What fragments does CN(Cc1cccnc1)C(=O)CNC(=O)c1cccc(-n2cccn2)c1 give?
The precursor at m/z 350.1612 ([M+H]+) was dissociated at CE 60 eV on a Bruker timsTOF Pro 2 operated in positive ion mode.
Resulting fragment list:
Ion at 80.0497, int. 10 C5H6N+; Ion at 89.0388, int. 9 C7H5+; Ion at 90.0339, int. 3 C6H4N+; Ion at 92.0500, int. 21 C6H6N+; Ion at 94.0655, int. 19 C6H8N+
Ion at 115.0542, int. 3; Ion at 116.0500, int. 52 C8H6N+; Ion at 117.0472, int. 19; Ion at 142.0530, int. 17 C9H6N2+; Ion at 143.0609, int. 100 C9H7N2+
Ion at 171.0556, int. 38 C10H7N2O+
